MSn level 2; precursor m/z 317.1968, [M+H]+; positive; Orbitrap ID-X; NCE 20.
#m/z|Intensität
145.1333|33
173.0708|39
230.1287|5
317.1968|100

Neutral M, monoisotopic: 316.1899
Empirical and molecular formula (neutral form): C17H24N4O2
Peak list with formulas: 230.1287 C13H16N3O+, 173.0708 C10H9N2O+, 145.1333 C7H17N2O+
Moieties: amide, tertiary amine, benzene ring, morpholine, imidazole
Any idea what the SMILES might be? Cc1nc2ccccc2n1CC(=O)NCCCN1CCOCC1
